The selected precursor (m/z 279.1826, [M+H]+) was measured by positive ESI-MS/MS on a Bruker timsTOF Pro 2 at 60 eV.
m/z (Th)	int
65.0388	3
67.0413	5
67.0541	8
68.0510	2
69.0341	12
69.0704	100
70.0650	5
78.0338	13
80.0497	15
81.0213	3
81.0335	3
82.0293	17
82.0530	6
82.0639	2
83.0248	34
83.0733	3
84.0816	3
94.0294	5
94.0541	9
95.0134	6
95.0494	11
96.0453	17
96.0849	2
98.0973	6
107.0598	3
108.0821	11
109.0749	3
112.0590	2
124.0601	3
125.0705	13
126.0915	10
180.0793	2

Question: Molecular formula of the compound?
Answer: C14H22N4O2
Question: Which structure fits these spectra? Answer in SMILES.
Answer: Cc1noc(C2CCN(C(=O)N(C)C3CCCC3)C2)n1
